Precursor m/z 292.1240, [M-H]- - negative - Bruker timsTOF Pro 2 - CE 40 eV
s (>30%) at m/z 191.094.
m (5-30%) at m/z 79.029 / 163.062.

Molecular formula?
C13H19N5OS
Give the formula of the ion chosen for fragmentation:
C13H18N5OS-
Q: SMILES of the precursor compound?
CC(C)c1nsc(NC2CCOC2c2nccn2C)n1
